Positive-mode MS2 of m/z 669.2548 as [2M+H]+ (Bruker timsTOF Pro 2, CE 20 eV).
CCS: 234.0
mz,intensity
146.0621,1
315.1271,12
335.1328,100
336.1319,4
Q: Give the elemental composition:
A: C16H16F2N4O2
Q: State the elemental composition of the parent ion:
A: C32H33F4N8O4+
Q: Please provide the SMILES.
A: N(C(=O)c1ccc2c(c1)CCN2C(C)=O)c1c(C(F)F)n[nH]c1C
Q: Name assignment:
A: 1-acetyl-N-[3-(difluoromethyl)-5-methyl-1H-pyrazol-4-yl]-2,3-dihydro-1H-indole-5-carboxamide
